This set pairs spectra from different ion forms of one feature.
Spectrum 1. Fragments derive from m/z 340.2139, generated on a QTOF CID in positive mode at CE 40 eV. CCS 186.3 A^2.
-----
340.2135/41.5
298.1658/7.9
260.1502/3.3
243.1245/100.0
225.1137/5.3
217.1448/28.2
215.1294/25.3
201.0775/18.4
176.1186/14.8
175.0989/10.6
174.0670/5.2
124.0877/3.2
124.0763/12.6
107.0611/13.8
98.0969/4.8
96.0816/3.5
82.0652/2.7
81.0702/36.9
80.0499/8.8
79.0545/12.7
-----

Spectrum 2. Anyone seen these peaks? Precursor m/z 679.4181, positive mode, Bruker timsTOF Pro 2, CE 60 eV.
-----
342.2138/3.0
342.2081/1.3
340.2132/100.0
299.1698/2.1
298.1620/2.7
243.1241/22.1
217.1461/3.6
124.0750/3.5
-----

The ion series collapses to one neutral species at 339.2066 from 340.2139 as [M+H]+, 339.2054 from 679.4181 as [2M+H]+.
Write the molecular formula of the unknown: C19H25N5O. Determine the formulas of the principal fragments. from the [M+H]+ precursor, 243.1245 C13H15N4O+; 217.1448 C12H17N4+; 215.1294 C12H15N4+; 201.0775 C10H9N4O+; 81.0702 C6H9+. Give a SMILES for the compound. c1(-n2cc(C(=O)N3CC4CCC3C4)c(C(C)C)n2)nc(C)cc(C)n1.
